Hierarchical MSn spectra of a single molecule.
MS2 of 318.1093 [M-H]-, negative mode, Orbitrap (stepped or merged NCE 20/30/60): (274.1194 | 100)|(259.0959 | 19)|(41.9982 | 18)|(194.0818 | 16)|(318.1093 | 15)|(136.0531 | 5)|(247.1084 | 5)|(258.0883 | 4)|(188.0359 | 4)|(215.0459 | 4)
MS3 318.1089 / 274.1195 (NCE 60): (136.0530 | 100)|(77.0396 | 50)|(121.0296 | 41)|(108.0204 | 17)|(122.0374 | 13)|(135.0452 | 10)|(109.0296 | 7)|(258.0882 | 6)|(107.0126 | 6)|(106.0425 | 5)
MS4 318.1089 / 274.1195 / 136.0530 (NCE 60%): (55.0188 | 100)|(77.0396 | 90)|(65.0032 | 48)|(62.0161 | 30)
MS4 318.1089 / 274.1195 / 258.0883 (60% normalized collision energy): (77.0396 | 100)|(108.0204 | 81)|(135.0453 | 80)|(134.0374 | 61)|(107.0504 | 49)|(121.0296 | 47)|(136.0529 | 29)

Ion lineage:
C15H16N3O5-, minus CO2 gives C14H16N3O3-, minus C6H8N3O gives C8H8O2-
C15H16N3O5-, minus CO2 gives C14H16N3O3-, minus CH4 gives C13H12N3O3-
1. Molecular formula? C15H17N3O5
2. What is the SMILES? N(C(=O)c1cc(OC)c(C)c(OC)c1)c1cnn(CC(=O)O)c1
